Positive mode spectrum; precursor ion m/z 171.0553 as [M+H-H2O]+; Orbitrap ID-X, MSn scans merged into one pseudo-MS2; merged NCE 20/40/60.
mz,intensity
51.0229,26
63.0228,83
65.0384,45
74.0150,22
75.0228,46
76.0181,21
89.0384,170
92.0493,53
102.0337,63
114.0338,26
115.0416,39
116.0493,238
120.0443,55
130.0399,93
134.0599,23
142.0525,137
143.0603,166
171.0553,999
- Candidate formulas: C10H8N2O2 (+0.1 ppm), C5H9ClN6 (+4.6 ppm), C5H11F3N2S (-4.9 ppm); 4 CHNOPSFCl formulas within 5 ppm
- Identify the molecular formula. C10H8N2O2
- Identify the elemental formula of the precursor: C10H7N2O+
- Fragment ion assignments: 143.0603 C9H7N2+, 142.0525 C9H6N2+, 89.0384 C7H5+, 75.0228 C6H3+
- Neutral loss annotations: CO (carbon monoxide) to 143.0603
- Note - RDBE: 8
- Library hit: 2-(1H-imidazol-2-yl)benzoic acid
- Annotation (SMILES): c1ccc(C(=O)O)c(-c2ncc[nH]2)c1
